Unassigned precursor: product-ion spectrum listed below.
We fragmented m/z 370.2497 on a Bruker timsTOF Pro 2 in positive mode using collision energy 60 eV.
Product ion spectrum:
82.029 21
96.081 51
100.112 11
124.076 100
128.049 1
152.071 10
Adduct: [M+H]+
Formula: C22H31N3O2
Smiles: Cc1nc(C(C)C)oc1C(=O)NCC(c1ccccc1)N1CCC(C)CC1
